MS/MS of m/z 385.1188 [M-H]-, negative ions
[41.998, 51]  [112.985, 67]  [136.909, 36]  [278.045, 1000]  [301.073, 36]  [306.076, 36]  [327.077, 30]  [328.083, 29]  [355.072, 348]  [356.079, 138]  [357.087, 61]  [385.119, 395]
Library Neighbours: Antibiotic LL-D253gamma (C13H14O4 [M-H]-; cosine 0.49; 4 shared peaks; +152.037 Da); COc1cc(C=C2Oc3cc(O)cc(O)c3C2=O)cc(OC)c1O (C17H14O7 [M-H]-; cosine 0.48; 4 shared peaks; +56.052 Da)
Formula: C23H18N2O4
Fragments: 357.087 C21H13N2O4-, 356.079 C21H12N2O4-, 355.072 C21H11N2O4-, 306.076 C18H12NO4-, 278.045 C16H8NO4-, 41.998 CNO-
Diagnostic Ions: 41.998 = cyanate
Class: Phenylpropanoids and polyketides > Flavonoids
Smiles: CCOc1ccccc1-c1cc(=O)c2ccc(NC(=O)c3ccncc3)cc2o1
Instrument: Orbitrap ID-X
Collision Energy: NCE 45
